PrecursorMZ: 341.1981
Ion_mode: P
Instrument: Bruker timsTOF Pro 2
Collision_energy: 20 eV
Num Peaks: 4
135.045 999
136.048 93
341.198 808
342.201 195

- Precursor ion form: [M+H]+
- Formula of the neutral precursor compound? C19H24N4O2
- Compound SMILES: COc1ccc(C(=O)N2CCCN(c3nc(C)cnc3C)CC2)cc1
- Name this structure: 1-(3,6-dimethylpyrazin-2-yl)-4-(4-methoxybenzoyl)-1,4-diazepane
